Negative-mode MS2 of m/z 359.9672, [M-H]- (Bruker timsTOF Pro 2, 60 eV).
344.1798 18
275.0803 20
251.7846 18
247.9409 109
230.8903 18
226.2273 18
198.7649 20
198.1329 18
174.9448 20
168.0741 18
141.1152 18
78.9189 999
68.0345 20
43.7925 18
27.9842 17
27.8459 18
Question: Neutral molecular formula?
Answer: C11H12BrN3O4S
Question: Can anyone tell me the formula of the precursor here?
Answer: C11H11BrN3O4S-
Question: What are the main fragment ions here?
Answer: 247.9409 C7H7BrNO2S-, 78.9189 Br-
Question: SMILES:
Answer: S(=O)(=O)(NCCc1nc(=O)o[nH]1)c1ccc(Br)c(C)c1
